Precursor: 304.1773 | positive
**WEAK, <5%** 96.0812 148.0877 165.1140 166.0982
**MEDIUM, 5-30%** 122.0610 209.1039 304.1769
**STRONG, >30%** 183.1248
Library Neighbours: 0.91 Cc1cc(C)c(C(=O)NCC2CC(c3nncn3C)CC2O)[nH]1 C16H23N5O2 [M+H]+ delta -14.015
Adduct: [M+H]+
Candidate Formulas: C15H21N5O2 (+1.6 ppm), C15H29NOS2 (+3.2 ppm), C9H23F2N5O4 (-5.9 ppm), C10H21F4N5O (+5.9 ppm), C13H20F3N5 (+9.7 ppm); 14 CHNOPSFCl formulas within 10 ppm
Formula: C15H21N5O2
Fragments: 209.1039 C9H13N4O2+; 183.1248 C8H15N4O+; 166.0982 C8H12N3O+; 122.0610 C7H8NO+
Groups: amide
Smiles: Cc1cc(C)c(C(=O)NCC2CCC(c3n[nH]c(C)n3)O2)[nH]1
Instrument: Bruker timsTOF Pro 2
Collision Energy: 20 eV
Ccs: 174.3
